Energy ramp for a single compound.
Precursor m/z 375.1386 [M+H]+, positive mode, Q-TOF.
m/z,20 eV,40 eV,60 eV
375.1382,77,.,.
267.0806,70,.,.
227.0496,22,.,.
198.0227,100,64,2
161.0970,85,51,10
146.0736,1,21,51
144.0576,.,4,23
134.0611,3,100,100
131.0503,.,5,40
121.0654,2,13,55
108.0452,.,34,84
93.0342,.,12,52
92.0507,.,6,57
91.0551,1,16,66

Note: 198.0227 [C8H8NO3S+] is the top peak at low CE, replaced by 134.0611 [C8H8NO+] once the energy is high.
Fragments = 267.0806 C12H15N2O3S+; 198.0227 C8H8NO3S+; 161.0970 C11H13O+; 146.0736 C10H10O+; 144.0576 C10H8O+; 134.0611 C8H8NO+; 131.0503 C9H7O+; 121.0654 C8H9O+
Formula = C19H22N2O4S
Smiles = COc1ccccc1C1CCN(S(=O)(=O)c2ccc(NC(C)=O)cc2)C1
Name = N-(4-{[3-(2-methoxyphenyl)pyrrolidin-1-yl]sulfonyl}phenyl)acetamide
